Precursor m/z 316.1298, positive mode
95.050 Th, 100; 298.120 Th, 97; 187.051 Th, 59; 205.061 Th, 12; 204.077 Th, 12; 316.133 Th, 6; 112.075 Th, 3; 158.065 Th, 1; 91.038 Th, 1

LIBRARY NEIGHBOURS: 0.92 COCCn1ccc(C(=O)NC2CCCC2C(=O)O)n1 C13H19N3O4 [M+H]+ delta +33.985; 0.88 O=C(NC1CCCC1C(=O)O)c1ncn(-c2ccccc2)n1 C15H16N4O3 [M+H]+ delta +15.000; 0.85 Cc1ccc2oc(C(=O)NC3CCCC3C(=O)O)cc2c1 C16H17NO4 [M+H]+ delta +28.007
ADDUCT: [M+H]+
NEUTRAL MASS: 315.1219
FORMULA: C16H17N3O4
FRAGMENTS: 298.120 C16H16N3O3+; 204.077 C10H10N3O2+; 187.051 C10H7N2O2+; 112.075 C6H10NO+; 95.050 C6H7O+
NEUTRAL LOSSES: H2O (water) to 298.120
SMILES: Cc1nnc(-c2ccc(C(=O)NC3CCCC3C(=O)O)cc2)o1
INSTRUMENT: Bruker timsTOF Pro 2
COLLISION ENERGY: 20 eV
CCS: 247.7
